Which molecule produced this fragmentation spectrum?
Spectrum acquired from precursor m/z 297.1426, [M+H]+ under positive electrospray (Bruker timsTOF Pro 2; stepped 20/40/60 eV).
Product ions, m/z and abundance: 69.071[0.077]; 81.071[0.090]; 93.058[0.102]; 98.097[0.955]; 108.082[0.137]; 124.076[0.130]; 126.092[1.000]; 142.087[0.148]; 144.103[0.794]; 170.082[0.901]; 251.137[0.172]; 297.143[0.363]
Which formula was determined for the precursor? C12H20F3N2O3+. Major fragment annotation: 251.137 C11H18F3N2O+; 170.082 C8H12NO3+; 144.103 C7H14NO2+; 142.087 C7H12NO2+; 126.092 C7H12NO+; 98.097 C6H12N+; 81.071 C6H9+; 69.071 C5H9+. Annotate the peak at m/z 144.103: C7H14NO2+. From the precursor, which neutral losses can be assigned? CH2O2 (formic acid (or H2O + CO)) to 251.137. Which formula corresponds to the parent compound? C12H19F3N2O3. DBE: 3. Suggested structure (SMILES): FC(F)(F)C(CC)NC(=O)N1CCC(C(=O)O)C(C)C1.
